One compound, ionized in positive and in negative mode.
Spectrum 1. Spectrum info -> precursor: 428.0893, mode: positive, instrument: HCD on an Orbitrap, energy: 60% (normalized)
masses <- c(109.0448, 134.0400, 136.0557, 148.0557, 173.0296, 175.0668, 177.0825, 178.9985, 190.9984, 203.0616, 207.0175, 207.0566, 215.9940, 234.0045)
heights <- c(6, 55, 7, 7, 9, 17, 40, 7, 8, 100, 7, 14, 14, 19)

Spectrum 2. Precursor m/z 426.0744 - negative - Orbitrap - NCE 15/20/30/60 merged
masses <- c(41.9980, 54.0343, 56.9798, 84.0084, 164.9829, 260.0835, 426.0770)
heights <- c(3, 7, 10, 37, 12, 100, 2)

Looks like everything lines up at 427.0820 from 428.0893 as [M+H]+, 427.0817 from 426.0744 as [M-H]- neutral.
What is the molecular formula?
C21H18FN3O2S2
Assign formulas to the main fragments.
from the [M+H]+ precursor, 234.0045 C11H8NOS2+; 215.9940 C11H6NS2+; 203.0616 C11H8FN2O+; 177.0825 C10H10FN2+; 175.0668 C10H8FN2+
Output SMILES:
c1ccc(-c2ccc(C(O)CNC(=O)c3cc(-c4ccc(F)cc4)nn3C)s2)s1
